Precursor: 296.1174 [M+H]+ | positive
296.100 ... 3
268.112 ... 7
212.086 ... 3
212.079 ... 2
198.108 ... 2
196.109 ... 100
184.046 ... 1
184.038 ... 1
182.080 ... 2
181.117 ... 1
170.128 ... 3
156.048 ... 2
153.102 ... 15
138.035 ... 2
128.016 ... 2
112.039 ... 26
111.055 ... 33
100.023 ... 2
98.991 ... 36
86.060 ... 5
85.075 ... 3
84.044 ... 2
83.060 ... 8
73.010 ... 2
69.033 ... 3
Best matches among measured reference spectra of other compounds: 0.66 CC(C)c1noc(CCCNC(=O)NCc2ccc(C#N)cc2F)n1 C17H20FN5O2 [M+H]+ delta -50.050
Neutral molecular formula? C12H17N5O2S
What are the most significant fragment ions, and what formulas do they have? 196.109 C9H14N3O2+, 153.102 C8H13N2O+, 111.055 C5H7N2O+, 86.060 C4H8NO+, 85.075 C4H9N2+, 83.060 C4H7N2+
Structure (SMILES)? Cc1nnsc1C(=O)NCCCc1nc(C(C)C)no1
Which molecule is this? 4-methyl-N-{3-[3-(propan-2-yl)-1,2,4-oxadiazol-5-yl]propyl}-1,2,3-thiadiazole-5-carboxamide
Instrument: Bruker timsTOF Pro 2
Which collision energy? 20 eV
Collision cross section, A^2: 168.5
